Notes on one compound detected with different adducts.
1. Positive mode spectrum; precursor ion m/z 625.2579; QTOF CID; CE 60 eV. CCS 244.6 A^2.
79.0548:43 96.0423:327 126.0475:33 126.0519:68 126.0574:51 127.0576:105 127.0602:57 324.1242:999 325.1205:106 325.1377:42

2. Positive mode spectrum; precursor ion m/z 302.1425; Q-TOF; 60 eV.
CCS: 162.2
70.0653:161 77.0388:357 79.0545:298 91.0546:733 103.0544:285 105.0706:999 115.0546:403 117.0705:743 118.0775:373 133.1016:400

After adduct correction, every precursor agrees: 301.1343 from 625.2579 as [2M+Na]+; 301.1352 from 302.1425 as [M+H]+.
- Which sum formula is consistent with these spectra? C14H23NO4S
- Top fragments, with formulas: from the [M+H]+ precursor, 133.1016 C10H13+; 118.0775 C9H10+; 117.0705 C9H9+; 115.0546 C9H7+; 77.0388 C6H5+
- What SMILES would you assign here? Cc1cc(C)c(C)c(S(=O)(=O)N(CCO)CCO)c1C
